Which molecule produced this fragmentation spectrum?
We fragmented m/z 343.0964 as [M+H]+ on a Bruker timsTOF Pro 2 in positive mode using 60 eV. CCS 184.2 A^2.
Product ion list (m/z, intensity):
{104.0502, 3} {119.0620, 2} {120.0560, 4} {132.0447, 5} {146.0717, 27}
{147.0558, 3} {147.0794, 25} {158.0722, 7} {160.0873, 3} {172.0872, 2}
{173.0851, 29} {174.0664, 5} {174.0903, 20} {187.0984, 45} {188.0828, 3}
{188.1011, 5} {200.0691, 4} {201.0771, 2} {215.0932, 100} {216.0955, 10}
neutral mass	342.0884
precursor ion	C17H16ClN4O2+
fragments	215.0932 C11H11N4O+, 187.0984 C10H11N4+, 146.0717 C8H8N3+
formula	C17H15ClN4O2
rdbe	12
groups	amide; benzene ring; aryl chloride
smiles	Cn1cnnc1-c1cccc(NC(=O)COc2ccccc2Cl)c1
